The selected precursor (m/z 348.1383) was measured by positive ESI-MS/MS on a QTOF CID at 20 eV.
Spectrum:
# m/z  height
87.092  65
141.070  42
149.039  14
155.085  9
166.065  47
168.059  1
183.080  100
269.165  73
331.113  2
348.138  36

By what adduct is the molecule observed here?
[M+H]+
MS2 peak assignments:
269.165 C17H21N2O+, 183.080 C13H11O+, 166.065 C12H8N+, 141.070 C11H9+, 87.092 C4H11N2+
Write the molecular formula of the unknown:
C17H21N3O3S
Assigned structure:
NS(=O)(=O)N1CCN(C(=O)CCc2ccc3ccccc3c2)CC1
